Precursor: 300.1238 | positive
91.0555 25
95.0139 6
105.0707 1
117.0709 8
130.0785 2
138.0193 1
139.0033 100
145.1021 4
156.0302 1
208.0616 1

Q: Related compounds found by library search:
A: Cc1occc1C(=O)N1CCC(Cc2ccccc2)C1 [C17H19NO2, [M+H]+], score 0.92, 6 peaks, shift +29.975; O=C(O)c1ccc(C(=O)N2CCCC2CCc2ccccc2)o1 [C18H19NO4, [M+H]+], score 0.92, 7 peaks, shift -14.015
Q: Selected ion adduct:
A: [M+H]+
Q: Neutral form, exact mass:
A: 299.1158
Q: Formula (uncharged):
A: C17H17NO4
Q: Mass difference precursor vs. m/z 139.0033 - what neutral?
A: C11H15N
Q: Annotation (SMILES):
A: O=C(O)c1ccc(C(=O)N2CCCC2Cc2ccccc2)o1
Q: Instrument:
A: Bruker timsTOF Pro 2
Q: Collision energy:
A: 40 eV
Q: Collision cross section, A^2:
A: 167.0
